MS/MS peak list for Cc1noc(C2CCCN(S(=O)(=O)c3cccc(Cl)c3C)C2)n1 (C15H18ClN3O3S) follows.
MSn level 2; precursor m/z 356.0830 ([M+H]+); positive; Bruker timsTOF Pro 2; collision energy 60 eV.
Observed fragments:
125.016, 1.00 C7H6Cl+ / 89.039, 0.35 C7H5+ / 82.065, 0.23 C5H8N+ / 80.049, 0.22 C5H6N+ / 99.000, 0.18 / 68.050, 0.16 C4H6N+ / 83.024, 0.09 C3H3N2O+ / 111.056, 0.08 C5H7N2O+ / 83.072, 0.08 C5H9N+ / 110.061, 0.04 C6H8NO+ / 67.041, 0.03 C4H5N+
CCS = 174.9
